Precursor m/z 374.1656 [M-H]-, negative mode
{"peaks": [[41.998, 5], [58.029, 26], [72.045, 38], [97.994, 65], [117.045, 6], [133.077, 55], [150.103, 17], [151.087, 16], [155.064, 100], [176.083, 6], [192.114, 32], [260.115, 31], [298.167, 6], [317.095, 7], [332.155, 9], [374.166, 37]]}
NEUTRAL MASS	375.1729
CANDIDATE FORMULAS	C18H25N5O2S (-0.1 ppm), C12H24F3N5O5 (-0.2 ppm), C12H28Cl2FN7O (+3.3 ppm), C15H31F2NO3S2 (+4.1 ppm); 35 CHNOPSFCl formulas within 5 ppm
FORMULA	C18H25N5O2S
PRECURSOR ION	C18H24N5O2S-
SMILES	CC(=O)NCC1CCn2ncc(C(=O)Nc3ncc(C(C)(C)C)s3)c2C1
INSTRUMENT	Orbitrap ID-X
COLLISION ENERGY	NCE 45
